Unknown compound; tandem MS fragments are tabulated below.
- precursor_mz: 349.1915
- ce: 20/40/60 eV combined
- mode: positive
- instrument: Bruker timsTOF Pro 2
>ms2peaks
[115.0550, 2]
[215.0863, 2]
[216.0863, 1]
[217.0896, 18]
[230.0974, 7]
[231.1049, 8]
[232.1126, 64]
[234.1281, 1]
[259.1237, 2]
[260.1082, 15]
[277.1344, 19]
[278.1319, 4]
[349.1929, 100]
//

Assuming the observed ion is [M+H]+, M is 349.1915 - 1.0073 = 348.1842 Da.
Elemental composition C22H24N2O2 (+1.3 ppm, RDBE 12), picked from 41 formulas within 10 ppm.
Interpretation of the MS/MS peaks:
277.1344 C18H17N2O+, loss of C4H8O
260.1082 C18H14NO+, loss of C4H11NO
232.1126 C17H14N+, loss of C5H11NO2
231.1049 C17H13N+, loss of C5H12NO2
230.0974 C17H12N+, loss of C5H13NO2
217.0896 C16H11N+, loss of C6H14NO2
Substructures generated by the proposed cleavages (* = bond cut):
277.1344 *NC(=O)Cc1c(C)nc2ccccc2c1-c1ccccc1
260.1082 *C(=O)Cc1c(C)nc2ccccc2c1-c1ccccc1
232.1126 *Cc1c(C)nc2ccccc2c1-c1ccccc1
231.1049 *Cc1c(C)nc2ccccc2c1-c1ccccc1
The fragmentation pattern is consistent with Cc1nc2ccccc2c(-c2ccccc2)c1CC(=O)NC(C)(C)CO, formula C22H24N2O2.
